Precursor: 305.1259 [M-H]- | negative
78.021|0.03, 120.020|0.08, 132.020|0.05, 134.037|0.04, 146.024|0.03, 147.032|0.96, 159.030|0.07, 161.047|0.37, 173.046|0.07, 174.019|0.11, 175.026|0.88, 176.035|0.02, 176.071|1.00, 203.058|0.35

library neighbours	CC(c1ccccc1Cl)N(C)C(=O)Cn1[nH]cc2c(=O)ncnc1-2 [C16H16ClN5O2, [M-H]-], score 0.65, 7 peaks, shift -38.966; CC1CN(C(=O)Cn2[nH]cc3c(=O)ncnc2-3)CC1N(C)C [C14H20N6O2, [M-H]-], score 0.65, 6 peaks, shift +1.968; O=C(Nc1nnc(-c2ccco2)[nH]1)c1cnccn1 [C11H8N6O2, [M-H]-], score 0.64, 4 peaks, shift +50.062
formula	C14H18N4O4
groups	carboxylic acid; amide; pyridine; imidazole
smiles	CCn1c(=O)n(CC)c2nc(NC(=O)CCC(=O)O)ccc21
instrument	Bruker timsTOF Pro 2
collision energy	60 eV
ccs	179.8
